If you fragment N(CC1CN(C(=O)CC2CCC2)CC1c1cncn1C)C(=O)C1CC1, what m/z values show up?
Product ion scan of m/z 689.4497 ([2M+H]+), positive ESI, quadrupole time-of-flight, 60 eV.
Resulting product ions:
- 135.089 ... 3
- 153.103 ... 4 = C8H13N2O+
- 220.144 ... 4 = C12H18N3O+
- 232.145 ... 3 = C13H18N3O+
- 249.171 ... 45 = C13H21N4O+
- 277.203 ... 19 = C15H25N4O+
- 345.229 ... 100 = C19H29N4O2+
CCS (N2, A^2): 274.5
